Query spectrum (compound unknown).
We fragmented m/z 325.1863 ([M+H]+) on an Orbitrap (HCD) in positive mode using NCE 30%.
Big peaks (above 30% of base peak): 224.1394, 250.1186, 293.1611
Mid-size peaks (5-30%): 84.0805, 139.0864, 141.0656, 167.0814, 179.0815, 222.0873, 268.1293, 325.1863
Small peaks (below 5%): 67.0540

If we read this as [M+H]+, the neutral should be 325.1863 - 1.0073 = 324.1790 Da.
Accurate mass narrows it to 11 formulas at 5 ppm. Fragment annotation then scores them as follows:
C10H25ClN8O2 +0.4 ppm, 87%
C9H25N8O3P +0.9 ppm, 80%
C13H26F2N4OS -1.6 ppm, 89%
C15H24N4O4 -2.3 ppm, 100%
Flag: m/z 141.0656 has no C13H26F2N4OS-derived formula; C15H24N4O4 gives C6H9N2O2+.
The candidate C15H24N4O4 wins on explained fragment intensity; error -2.3 ppm, RDBE 6.
Main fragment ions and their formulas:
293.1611 C14H21N4O3+, loss of methanol (CH4O)
250.1186 C12H16N3O3+, loss of C3H9NO
224.1394 C11H18N3O2+, loss of C4H7NO2
141.0656 C6H9N2O2+, loss of C9H16N2O2
84.0805 C5H10N+, loss of C10H15N3O4; tetrahydropyridinium (piperidine type)
Give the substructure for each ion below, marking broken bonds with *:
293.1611 *CCNC(=O)N1CCC(N2CC(=O)N(C3CC3)C2=O)CC1
250.1186 *C(=O)N1CCC(N2CC(=O)N(C3CC3)C2=O)CC1
224.1394 *N1CCC(N2CC(=O)N(C3CC3)C2=O)CC1
141.0656 *N1CC(=O)N(C2CC2)C1=O
Spectrum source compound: COCCNC(=O)N1CCC(N2CC(=O)N(C3CC3)C2=O)CC1, C15H24N4O4.
